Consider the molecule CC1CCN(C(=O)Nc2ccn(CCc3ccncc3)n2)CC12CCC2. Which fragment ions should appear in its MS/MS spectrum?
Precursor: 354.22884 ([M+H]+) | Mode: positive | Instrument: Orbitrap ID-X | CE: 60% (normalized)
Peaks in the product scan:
106.06485 999
110.03462 187
81.06961 130
67.05399 59
140.14324 50
79.05394 23
